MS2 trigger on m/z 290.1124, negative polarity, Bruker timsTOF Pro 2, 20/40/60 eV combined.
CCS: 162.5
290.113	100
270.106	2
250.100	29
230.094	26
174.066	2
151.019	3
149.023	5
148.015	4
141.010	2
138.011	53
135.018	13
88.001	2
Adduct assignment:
[M-H]-
Uncharged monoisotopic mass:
291.1195
Possible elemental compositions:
C12H16F3N3O2 (+0.7 ppm), C9H17F4N3O3 (-3.2 ppm), C15H15F2N3O (+4.7 ppm), C18H14FN3 (+8.6 ppm), C11H22N3O2PS (+9.1 ppm); 24 CHNOPSFCl formulas within 10 ppm
Empirical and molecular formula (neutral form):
C12H16F3N3O2
What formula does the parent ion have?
C12H15F3N3O2-
2D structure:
[nH]1cnc(C(=O)NCC2CCCCC2O)c1C(F)(F)F
What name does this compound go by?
N-{[(1S,2R)-2-hydroxycyclohexyl]methyl}-5-(trifluoromethyl)-1H-imidazole-4-carboxamide
